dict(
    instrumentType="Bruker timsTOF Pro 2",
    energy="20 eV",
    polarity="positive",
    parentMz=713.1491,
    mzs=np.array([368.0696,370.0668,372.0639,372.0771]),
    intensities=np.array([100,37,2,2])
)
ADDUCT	[2M+Na]+
FORMULA	C15H20ClNO4S
RDBE	6
